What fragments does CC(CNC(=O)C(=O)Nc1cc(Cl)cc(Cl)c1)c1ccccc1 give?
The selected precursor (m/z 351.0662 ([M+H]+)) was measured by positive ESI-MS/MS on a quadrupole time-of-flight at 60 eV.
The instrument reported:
**Tall** 133.053,183.958,185.975
**Medium** 77.040,78.047,103.043,106.042,158.964
